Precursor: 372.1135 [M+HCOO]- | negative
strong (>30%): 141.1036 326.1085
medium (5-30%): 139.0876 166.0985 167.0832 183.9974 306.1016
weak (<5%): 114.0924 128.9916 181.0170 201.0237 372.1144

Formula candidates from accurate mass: C15H19ClFN3O2 (+1.0 ppm), C13H18FN5O2S (-3.8 ppm), C13H24ClFNO3P (-4.1 ppm); 45 CHNOPSFCl formulas within 10 ppm
Assigned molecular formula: C15H19ClFN3O2
Product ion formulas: 326.1085 C15H18ClFN3O2-; 141.1036 C7H13N2O-; 139.0876 C7H11N2O-
Assigned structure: CNC(=O)C1CCCC1NC(=O)NCc1ccc(Cl)cc1F
Instrument: Bruker timsTOF Pro 2
Collision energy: stepped 20/40/60 eV
CCS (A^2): 185.9
